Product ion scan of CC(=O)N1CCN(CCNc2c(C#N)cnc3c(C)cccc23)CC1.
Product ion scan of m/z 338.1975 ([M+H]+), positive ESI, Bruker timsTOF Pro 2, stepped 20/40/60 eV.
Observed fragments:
(70.065, 10)
(84.081, 5)
(98.084, 2)
(112.076, 32)
(113.108, 57)
(155.118, 100)
(169.077, 2)
(210.103, 3)
(338.198, 43)
CCS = 183.1
